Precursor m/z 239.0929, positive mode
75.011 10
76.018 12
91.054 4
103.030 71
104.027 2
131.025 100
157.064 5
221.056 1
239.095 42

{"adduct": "[M+H-CH3OH]+", "neutral_mass": "270.1117", "formula": "C14H14N4O2", "precursor_ion": "C13H11N4O+", "groups": "methoxy, nitrile, pyridine", "smiles": "C1CC1C(C)(OC)c1noc(-c2ccc(C#N)nc2)n1", "instrument": "Bruker timsTOF Pro 2", "collision_energy": "20/40/60 eV combined", "ccs": "154.9"}
